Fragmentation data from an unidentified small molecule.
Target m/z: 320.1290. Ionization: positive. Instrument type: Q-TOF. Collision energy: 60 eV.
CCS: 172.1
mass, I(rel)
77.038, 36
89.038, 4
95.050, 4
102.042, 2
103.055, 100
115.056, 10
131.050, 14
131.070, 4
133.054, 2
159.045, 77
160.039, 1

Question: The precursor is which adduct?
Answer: [M+H-H2O]+
Question: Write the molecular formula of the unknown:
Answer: C20H19NO4
Question: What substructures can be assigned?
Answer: carboxylic acid, amide, benzene ring, furan
Question: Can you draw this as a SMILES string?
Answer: Cc1c(C(=O)NCC(C)(C(=O)O)c2ccccc2)oc2ccccc12
